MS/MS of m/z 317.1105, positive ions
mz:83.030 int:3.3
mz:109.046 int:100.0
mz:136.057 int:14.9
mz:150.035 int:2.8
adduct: [M+H]+
candidate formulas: C17H14F2N2O2 (+2.8 ppm), C9H13FN8O4 (-3.7 ppm), C10H25N2O3PS2 (-3.8 ppm), C12H14F6N2O (+6.9 ppm), C16H16N2O5 (-8.5 ppm); 59 CHNOPSFCl formulas within 10 ppm
formula: C17H14F2N2O2
smiles: O=C1NC(c2ccc(F)cc2)CC(=O)N1Cc1ccccc1F
instrument: Bruker timsTOF Pro 2
collision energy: 40 eV
ccs: 168.8
